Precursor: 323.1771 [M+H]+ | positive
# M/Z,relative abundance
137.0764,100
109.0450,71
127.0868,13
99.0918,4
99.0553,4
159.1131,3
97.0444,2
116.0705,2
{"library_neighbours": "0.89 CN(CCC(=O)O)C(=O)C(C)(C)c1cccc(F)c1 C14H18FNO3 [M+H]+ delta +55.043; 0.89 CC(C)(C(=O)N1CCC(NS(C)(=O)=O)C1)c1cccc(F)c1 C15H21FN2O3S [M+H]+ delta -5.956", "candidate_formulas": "C19H27ClO2 (-0.4 ppm), C17H23FN2O3 (+1.7 ppm), C13H22N8S (+3.1 ppm), C20H22N2O2 (+5.3 ppm), C15H22F4N2O (+9.3 ppm); 27 CHNOPSFCl formulas within 10 ppm", "formula": "C17H23FN2O3", "precursor_ion": "C17H24FN2O3+", "fragments": "137.0764 C9H10F+, 127.0868 C6H11N2O+, 109.0450 C7H6F+", "smiles": "COC(=O)N1CCCN(C(=O)C(C)(C)c2cccc(F)c2)CC1", "name": "methyl 4-[2-(3-fluorophenyl)-2-methylpropanoyl]-1,4-diazepane-1-carboxylate", "instrument": "Bruker timsTOF Pro 2", "collision_energy": "40 eV", "ccs": "169.2"}
